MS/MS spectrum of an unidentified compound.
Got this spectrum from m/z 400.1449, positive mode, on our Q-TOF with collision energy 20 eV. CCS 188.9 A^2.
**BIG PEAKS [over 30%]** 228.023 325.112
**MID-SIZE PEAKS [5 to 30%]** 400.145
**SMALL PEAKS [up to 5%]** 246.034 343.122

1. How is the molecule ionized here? [M+H]+
2. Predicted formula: C19H21N5O3S
3. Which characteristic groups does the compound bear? amide; carbamate; piperidine; thiophene; pyrazole; pyrimidine
4. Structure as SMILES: CNC(=O)OCC1CCCCN1C(=O)c1cnn2c(-c3cccs3)ccnc12
